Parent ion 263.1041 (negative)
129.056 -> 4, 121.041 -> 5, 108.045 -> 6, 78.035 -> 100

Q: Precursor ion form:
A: [M-H]-
Q: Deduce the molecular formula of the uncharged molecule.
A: C13H16N2O4
Q: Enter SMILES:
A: O=C(NCC1(C(=O)O)CCOCC1)c1ccncc1
Q: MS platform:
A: Bruker timsTOF Pro 2
Q: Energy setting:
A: 60 eV
Q: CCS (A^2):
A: 160.5
